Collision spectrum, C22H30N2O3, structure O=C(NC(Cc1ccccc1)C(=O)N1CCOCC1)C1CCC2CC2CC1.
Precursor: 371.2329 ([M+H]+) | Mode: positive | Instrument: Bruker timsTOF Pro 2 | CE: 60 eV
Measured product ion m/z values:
65.040 ... 2 "C5H5+" / 67.054 ... 21 "C5H7+" / 70.065 ... 3 "C4H8N+" / 77.038 ... 5 "C6H5+" / 81.070 ... 5 "C6H9+" / 88.076 ... 27 "C4H10NO+" / 91.054 ... 5 "C7H7+" / 93.070 ... 6 "C7H9+" / 103.054 ... 18 "C8H7+" / 109.101 ... 13 "C8H13+" / 120.081 ... 100 "C8H10N+".
Collision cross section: 193.6
